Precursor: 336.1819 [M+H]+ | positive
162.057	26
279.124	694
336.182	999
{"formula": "C19H21N5O", "rdbe": "12", "smiles": "Cc1cccc(-c2noc(-c3ccc(N4CCN(C)CC4)nc3)n2)c1", "name": "1-METHYL-4-{5-[3-(3-METHYLPHENYL)-1,2,4-OXADIAZOL-5-YL]PYRIDIN-2-YL}PIPERAZINE", "instrument": "Orbitrap ID-X", "collision_energy": "20% (normalized)"}
